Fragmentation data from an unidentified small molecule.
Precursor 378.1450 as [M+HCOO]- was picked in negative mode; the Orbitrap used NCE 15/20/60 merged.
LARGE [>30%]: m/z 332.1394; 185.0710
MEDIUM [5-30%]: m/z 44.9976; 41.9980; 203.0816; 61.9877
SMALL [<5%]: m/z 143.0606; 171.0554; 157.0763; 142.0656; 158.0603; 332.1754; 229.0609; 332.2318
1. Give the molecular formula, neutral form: C20H19N3O2
2. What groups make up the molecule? amide, benzene ring, pyrimidine
3. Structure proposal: CC(NC(=O)Cn1cnc(-c2ccccc2)cc1=O)c1ccccc1
